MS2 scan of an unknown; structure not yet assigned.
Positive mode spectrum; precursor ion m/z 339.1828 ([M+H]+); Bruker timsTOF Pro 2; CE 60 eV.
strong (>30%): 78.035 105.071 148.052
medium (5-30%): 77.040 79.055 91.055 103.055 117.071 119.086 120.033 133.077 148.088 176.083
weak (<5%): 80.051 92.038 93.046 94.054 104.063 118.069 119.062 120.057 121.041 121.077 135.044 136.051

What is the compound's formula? C19H22N4O2. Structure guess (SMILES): Cc1ccc(CCC(=O)NCCCn2nc3ccccn3c2=O)cc1.
